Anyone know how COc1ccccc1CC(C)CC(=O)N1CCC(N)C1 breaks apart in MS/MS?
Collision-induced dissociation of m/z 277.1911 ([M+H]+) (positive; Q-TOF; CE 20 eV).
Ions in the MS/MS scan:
strong (>30%): 277.1920 [C16H25N2O2+] 191.1074 [C12H15O2+] 87.0925 [C4H11N2+]
medium (5-30%): 121.0657 [C8H9O+] 173.0970 [C12H13O+]
weak (<5%): 70.0658 [C4H8N+]
